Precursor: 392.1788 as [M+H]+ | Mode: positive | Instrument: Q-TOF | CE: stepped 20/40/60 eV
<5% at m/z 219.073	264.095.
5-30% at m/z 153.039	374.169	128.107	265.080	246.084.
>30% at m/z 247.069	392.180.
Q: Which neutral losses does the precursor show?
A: H2O (water) to 374.169
Q: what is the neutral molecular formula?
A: C20H23F2N3O3
Q: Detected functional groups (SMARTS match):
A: amide; alcohol; benzene ring; pyrazole; aryl fluoride
Q: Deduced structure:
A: c1(C(=O)NC(CO)C2CCOCC2)nn(-c2cccc(F)c2F)c2c1CCC2
